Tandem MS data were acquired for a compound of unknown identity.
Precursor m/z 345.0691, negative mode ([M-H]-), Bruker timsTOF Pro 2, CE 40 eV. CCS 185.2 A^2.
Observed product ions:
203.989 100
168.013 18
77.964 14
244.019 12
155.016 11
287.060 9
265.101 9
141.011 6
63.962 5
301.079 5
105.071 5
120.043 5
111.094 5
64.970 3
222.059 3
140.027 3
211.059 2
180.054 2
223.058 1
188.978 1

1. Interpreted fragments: 301.079 C13H18ClN2O2S-, 265.101 C13H17N2O2S-, 203.989 C7H7ClNO2S-, 168.013 C7H6NO2S-, 155.016 C7H7O2S-, 111.094 C6H11N2-, 77.964 NO2S-, 63.962 O2S-
2. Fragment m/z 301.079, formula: C13H18ClN2O2S-
3. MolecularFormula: C14H19ClN2O4S
4. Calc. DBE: 6
5. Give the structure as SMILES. Cc1cccc(Cl)c1S(=O)(=O)NC1CCN(CC(=O)O)CC1
